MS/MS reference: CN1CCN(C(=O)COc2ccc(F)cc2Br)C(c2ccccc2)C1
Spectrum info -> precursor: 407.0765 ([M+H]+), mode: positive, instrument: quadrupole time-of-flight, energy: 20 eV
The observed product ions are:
85.0522 (2), 134.0972 (75), 195.0702 (4), 273.9878 (60), 407.0770 (100)
Ion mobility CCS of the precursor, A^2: 185.8
